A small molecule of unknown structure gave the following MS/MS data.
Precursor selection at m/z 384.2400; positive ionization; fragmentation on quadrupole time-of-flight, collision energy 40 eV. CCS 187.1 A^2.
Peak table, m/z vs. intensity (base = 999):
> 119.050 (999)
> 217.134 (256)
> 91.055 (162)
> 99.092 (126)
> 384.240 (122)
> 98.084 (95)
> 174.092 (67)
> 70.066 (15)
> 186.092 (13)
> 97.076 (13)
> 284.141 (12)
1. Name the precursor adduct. [M+H]+
2. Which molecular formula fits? C21H29N5O2
3. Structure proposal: Cc1noc(C2CCN(C(=O)c3cccc(CN4CCN(C)CC4)c3)CC2)n1
